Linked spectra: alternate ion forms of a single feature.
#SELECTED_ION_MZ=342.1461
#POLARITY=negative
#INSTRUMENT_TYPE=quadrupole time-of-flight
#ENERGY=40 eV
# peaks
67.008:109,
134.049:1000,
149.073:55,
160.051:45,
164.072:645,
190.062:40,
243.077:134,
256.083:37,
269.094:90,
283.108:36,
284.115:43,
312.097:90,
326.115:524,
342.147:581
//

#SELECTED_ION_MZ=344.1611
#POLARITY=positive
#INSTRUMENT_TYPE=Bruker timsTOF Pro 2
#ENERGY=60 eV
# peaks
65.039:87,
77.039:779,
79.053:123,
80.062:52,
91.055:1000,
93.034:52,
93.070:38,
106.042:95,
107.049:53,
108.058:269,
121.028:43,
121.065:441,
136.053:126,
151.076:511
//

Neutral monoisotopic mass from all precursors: 343.1534 from 342.1461 as [M-H]-, 343.1538 from 344.1611 as [M+H]+.
FORMULA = C18H21N3O4
FRAGMENTS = from the [M+H]+ precursor, 151.076 C9H11O2+; 121.065 C8H9O+; 91.055 C7H7+; 79.053 C6H7+; 77.039 C6H5+
SMILES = COc1cc(CN(C)C(=O)c2cc(=O)[nH]c(C3CC3)n2)cc(OC)c1
